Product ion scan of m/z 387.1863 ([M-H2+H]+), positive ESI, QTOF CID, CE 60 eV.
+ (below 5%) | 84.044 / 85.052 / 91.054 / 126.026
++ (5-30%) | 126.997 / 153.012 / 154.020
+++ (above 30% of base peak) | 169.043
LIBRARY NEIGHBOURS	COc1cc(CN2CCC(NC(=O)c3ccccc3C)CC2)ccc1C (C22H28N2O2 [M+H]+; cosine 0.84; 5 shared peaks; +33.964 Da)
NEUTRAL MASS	388.1933
FORMULA	C20H28N4O2S
FRAGMENTS	169.043 C7H9N2OS+, 154.020 C6H6N2OS+, 153.012 C6H5N2OS+, 126.997 C4H3N2OS+, 126.026 C5H6N2S+
SMILES	CC(C)c1cnc(NC(=O)N(C)CC2(O)CCN(Cc3ccccc3)C2)s1
